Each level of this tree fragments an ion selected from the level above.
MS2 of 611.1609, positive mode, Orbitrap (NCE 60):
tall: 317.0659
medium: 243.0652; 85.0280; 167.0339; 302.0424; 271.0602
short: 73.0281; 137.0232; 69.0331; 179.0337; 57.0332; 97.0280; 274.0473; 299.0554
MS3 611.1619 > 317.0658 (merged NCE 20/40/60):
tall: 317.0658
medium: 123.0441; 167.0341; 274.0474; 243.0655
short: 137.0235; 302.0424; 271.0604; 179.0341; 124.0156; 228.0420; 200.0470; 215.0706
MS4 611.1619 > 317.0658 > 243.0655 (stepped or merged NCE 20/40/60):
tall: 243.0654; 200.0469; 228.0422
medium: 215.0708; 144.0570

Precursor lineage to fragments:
C27H31O16+ -(C11H18O9)-> C16H13O7+ -(C2H2O3)-> C14H11O4+
Adduct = [M+H]+
Formula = C27H30O16
Class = Phenylpropanoids and polyketides > Flavonoids > Flavonoid glycosides
Smiles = COc1cc(O)c2c(=O)c(OC3OC(CO)C(O)C(O)C3OC3OCC(O)C(O)C3O)c(-c3ccc(O)c(O)c3)oc2c1
